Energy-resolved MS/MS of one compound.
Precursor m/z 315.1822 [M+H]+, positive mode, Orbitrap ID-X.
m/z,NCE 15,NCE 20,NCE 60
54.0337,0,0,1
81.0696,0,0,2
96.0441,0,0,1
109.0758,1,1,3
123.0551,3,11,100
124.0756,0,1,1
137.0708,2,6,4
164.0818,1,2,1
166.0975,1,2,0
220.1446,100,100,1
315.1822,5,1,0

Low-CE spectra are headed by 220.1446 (C12H18N3O+); high-CE spectra are headed by 123.0551 (C6H7N2O+).
fragments: 220.1446 C12H18N3O+, 123.0551 C6H7N2O+
formula: C17H22N4O2
smiles: Cc1cc(C(=O)N2CCCC(COc3ccncc3)C2)n(C)n1
